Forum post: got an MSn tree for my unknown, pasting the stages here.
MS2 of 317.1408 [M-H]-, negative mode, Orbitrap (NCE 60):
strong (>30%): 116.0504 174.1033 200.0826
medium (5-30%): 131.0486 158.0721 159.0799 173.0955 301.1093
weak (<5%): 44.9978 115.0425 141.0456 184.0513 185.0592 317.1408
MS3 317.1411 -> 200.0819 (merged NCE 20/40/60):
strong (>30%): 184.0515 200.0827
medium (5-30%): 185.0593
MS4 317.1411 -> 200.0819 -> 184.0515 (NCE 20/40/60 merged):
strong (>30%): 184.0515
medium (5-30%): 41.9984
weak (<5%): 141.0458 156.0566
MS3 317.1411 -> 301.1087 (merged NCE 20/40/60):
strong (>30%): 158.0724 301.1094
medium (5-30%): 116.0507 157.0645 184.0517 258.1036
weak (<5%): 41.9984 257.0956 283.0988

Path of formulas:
C19H17N4O- -(C8H7N)-> C11H10N3O- -(CH4)-> C10H6N3O-
C19H17N4O- -(CH4)-> C18H13N4O-
From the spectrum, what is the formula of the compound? C19H18N4O. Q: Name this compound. EiM08-38465. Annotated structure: CC(C)c1nc2ccc(NC(=O)c3cccc4[nH]ccc34)cc2[nH]1.
